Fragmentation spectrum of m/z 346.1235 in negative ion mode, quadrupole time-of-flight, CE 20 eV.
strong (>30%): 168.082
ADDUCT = [M-H]-
FORMULA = C17H21N3O3S
FRAGMENTS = 168.082 C12H10N-
SMILES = O=S(=O)(N1CC=C(c2c[nH]c3ccccc23)CC1)N1CCOCC1
